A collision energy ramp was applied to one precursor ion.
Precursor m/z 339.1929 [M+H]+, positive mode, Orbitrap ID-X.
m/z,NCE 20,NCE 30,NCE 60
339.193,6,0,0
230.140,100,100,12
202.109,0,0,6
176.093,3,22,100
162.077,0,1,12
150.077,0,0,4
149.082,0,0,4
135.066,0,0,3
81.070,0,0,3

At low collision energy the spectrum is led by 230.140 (C12H16N5+); at high energy, 176.093 (C8H10N5+) takes over.
{"fragments": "230.140 C12H16N5+; 176.093 C8H10N5+; 162.077 C7H8N5+", "formula": "C18H22N6O", "smiles": "Cc1cccc(OCC2CCCN(c3ncnc4c3ncn4C)C2)n1"}
